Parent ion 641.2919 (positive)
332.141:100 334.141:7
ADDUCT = [2M+Na]+
FORMULA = C15H23N3O2S
INSTRUMENT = Bruker timsTOF Pro 2
COLLISION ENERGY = 20 eV
CCS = 250.3
